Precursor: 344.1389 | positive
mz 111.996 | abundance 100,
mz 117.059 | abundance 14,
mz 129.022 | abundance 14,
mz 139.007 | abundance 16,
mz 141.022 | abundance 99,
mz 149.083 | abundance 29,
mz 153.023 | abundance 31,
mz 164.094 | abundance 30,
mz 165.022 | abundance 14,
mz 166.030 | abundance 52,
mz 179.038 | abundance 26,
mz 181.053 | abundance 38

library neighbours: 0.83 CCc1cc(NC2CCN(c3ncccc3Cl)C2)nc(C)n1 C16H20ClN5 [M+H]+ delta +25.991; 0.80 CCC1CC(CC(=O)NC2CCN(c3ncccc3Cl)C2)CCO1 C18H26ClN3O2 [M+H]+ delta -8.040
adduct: [M+H]+
formula: C16H18ClN7
fragments: 166.030 C8H7ClN2+, 141.022 C6H6ClN2+, 111.996 C5H3ClN+
smiles: CCc1nnc2ccc(NC3CCN(c4ncccc4Cl)C3)nn12
instrument: Bruker timsTOF Pro 2
collision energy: 60 eV
ccs: 182.7
